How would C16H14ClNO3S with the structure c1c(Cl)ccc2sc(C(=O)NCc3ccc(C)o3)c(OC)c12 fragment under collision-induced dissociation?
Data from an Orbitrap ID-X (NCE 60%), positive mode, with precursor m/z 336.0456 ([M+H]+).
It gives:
intense (over 30%) at m/z 95.049 [C6H7O+].
moderate (5 to 30%) at m/z 227.964 / 224.977 [C10H6ClO2S+].
faint (up to 5%) at m/z 67.054 [C5H7+] / 43.018 [C2H3O+].
